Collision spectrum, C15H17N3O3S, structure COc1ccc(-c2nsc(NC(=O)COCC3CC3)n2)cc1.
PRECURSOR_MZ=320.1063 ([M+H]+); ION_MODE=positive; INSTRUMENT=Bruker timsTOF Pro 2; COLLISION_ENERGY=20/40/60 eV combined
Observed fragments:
ABUNDANT (30-100%) | 133.053, 134.060, 166.033, 208.055 [C9H10N3OS+], 262.101 [C13H16N3OS+], 266.060 [C11H12N3O3S+], 320.107 [C15H18N3O3S+]
LESS ABUNDANT (5-30%) | 87.026, 129.048, 193.044 [C9H9N2OS+], 220.055 [C10H10N3OS+]
LOW ABUNDANCE (0-5%) | 268.058
